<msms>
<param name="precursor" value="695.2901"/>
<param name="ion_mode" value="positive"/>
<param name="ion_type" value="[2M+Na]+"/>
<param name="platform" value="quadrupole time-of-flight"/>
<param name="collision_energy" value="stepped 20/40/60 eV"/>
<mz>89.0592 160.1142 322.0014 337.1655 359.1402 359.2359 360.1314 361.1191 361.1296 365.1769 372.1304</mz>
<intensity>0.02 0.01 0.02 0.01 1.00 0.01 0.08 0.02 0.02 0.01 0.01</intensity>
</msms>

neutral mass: 336.1508
formula: C17H24N2O3S
fragments: 359.1402 C17H24N2NaO3S+
smiles: CS(=O)(=O)c1ccc(N2CCN(CC3CCCC3)C(=O)C2)cc1
